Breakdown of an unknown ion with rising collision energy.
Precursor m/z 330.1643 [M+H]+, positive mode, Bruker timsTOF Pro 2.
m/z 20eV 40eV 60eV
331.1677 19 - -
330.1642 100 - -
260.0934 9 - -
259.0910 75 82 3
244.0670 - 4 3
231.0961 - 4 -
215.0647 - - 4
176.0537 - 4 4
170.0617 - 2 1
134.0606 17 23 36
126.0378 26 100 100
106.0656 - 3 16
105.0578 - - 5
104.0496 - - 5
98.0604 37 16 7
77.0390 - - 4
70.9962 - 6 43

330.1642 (C18H24N3OS+) is most intense at low collision energy but is overtaken by 126.0378 (C6H8NS+) at high collision energy.
{"formula": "C18H23N3OS", "smiles": "CCc1nc(CNc2ccc(C(=O)N3CCCC3)cc2C)cs1"}
